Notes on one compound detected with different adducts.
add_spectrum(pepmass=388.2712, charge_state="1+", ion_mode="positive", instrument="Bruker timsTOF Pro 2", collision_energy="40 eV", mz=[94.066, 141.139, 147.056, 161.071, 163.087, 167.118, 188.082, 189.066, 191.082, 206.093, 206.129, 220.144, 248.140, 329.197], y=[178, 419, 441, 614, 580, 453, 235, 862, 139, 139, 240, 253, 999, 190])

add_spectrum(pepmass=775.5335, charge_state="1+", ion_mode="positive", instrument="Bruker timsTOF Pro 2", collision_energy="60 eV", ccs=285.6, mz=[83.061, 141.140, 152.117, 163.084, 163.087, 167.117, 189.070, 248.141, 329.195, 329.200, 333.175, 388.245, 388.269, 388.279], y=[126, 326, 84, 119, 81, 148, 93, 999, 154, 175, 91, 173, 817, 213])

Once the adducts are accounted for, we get 387.2639 from 388.2712 as [M+H]+; 387.2631 from 775.5335 as [2M+H]+.
FORMULA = C21H33N5O2
FRAGMENTS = from the [M+H]+ precursor, 248.140 C13H18N3O2+; 189.066 C10H9N2O2+; 167.118 C9H15N2O+; 163.087 C9H11N2O+; 161.071 C9H9N2O+
SMILES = CCCN1C(=O)CCC(C(=O)N2CC3CCN(C)CC3C2)C1c1cncn1C
